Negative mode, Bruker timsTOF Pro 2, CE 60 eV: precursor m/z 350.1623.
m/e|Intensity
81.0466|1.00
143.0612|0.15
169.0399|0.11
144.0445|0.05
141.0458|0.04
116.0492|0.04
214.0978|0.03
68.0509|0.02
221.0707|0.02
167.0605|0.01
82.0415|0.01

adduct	[M-H]-
neutral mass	351.1695
candidate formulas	C19H21N5O2 (+0.1 ppm), C11H23ClFN9O (-0.7 ppm), C15H29NO6S (-5.6 ppm), C16H31ClNO3P (-9.8 ppm); 38 CHNOPSFCl formulas within 10 ppm
formula	C19H21N5O2
fragments	169.0399 C10H5N2O-; 143.0612 C9H7N2-; 141.0458 C9H5N2-; 81.0466 C4H5N2-
smiles	CCNC(=O)c1cc(NC(=O)c2cc(C)nn2CC)nc2ccccc12
